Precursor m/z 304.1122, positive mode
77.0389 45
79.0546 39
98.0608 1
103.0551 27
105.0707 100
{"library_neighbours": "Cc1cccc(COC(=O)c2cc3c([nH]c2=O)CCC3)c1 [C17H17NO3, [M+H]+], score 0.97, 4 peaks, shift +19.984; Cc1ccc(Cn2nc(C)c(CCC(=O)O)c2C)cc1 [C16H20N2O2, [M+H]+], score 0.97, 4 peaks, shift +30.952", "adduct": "[M+H]+", "neutral_mass": "303.1041", "formula": "C15H17N3O2S", "fragments": "105.0707 C8H9+, 79.0546 C6H7+, 77.0389 C6H5+", "diagnostic_ions": "77.0389 = phenyl", "smiles": "Cc1cccc(CSc2nnc(CN3CCCC3=O)o2)c1", "name": "1-[(5-{[(3-methylphenyl)methyl]sulfanyl}-1,3,4-oxadiazol-2-yl)methyl]pyrrolidin-2-one", "instrument": "Bruker timsTOF Pro 2", "collision_energy": "60 eV", "ccs": "174.1"}
